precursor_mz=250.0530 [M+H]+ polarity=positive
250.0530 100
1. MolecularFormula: C12H11NO3S
2. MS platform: Orbitrap ID-X
3. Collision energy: NCE 20%
